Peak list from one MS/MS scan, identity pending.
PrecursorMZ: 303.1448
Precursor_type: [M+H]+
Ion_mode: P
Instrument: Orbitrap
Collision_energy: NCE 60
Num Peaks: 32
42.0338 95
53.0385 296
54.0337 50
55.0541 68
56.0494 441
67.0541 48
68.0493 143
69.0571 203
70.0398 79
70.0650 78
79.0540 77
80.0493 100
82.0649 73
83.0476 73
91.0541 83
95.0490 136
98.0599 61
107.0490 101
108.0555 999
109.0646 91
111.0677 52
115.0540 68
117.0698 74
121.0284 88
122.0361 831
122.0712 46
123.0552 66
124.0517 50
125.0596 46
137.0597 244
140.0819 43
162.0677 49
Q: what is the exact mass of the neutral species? 302.1379. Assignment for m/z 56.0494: C3H6N+. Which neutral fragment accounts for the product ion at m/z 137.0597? C7H10N4O. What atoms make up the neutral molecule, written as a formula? C15H18N4O3. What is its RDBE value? 9. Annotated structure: COc1ccccc1OCC(=O)N1CC(Cn2ccnn2)C1.
